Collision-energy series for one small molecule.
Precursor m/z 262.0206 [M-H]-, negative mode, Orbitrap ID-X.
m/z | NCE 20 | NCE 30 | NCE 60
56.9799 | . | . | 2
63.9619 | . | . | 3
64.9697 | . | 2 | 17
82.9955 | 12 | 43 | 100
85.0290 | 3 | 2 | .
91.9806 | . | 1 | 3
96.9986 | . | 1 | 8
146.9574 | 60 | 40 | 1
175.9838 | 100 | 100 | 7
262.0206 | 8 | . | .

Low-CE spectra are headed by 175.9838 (C5H6NO2S2-); high-CE spectra are headed by 82.9955 (C4H3S-).
fragments	175.9838 C5H6NO2S2-, 146.9574 C4H3O2S2-, 82.9955 C4H3S-, 64.9697 HO2S-
formula	C9H13NO4S2
smiles	CN(C(C)(C)C(=O)O)S(=O)(=O)c1cccs1
